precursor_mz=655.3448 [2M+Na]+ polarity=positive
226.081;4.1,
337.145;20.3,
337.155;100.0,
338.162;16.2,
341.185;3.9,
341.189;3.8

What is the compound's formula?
C18H24N2O3
Instrument:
Bruker timsTOF Pro 2
Collision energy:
60 eV
CCS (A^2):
239.6
